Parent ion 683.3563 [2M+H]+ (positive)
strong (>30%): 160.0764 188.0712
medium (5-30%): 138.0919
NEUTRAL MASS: 341.1739
FORMULA: C19H23N3O3
RDBE: 10
SMILES: O=C1CC2(NC(=O)CN3CCc4ccccc4C3=O)CCCCC2N1
INSTRUMENT: Bruker timsTOF Pro 2
COLLISION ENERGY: 60 eV
CCS: 249.6
